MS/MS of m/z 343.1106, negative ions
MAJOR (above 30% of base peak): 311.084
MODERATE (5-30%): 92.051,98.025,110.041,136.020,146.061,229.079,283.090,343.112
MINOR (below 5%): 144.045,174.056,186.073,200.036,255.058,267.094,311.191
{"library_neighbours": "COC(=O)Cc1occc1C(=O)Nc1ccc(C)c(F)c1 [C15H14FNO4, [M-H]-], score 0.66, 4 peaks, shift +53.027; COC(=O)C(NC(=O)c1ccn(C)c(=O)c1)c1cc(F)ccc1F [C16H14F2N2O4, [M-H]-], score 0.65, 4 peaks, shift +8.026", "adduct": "[M-H]-", "formula": "C18H17FN2O4", "smiles": "COC(=O)CCC(=O)Nc1cccc(C(=O)Nc2cccc(F)c2)c1", "instrument": "Bruker timsTOF Pro 2", "collision_energy": "stepped 20/40/60 eV", "ccs": "185.4"}
